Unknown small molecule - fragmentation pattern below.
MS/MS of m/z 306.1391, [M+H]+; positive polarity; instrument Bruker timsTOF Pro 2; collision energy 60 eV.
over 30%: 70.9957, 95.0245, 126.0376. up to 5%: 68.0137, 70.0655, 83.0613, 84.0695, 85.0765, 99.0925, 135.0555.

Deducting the [M+H]+ adduct from the precursor gives 306.1391 - 1.0073 = 305.1318 Da.
Formula: C14H19N5OS, +2.6 ppm, RDBE 8 (one of 28 candidates at 10 ppm).
Can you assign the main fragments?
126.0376 C6H8NS+, loss of C8H12N4O
95.0245 C4H3N2O+, loss of C10H17N3S
Here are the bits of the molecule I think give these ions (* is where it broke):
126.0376 *Cc1csc(CC)n1
95.0245 *C(=O)c1cn[nH]c1
Note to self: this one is n1c(CN2CCN(C(=O)c3cn[nH]c3)CC2)csc1CC, C14H19N5OS.
